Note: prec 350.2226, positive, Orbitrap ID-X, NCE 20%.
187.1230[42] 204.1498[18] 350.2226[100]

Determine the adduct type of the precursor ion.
[M+H]+
Which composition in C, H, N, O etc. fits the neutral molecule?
C22H27N3O
Which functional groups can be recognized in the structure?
amide; benzene ring; imidazole
Top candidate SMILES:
CC(C)CC(NC(=O)CCCc1ccccc1)c1nc2ccccc2[nH]1
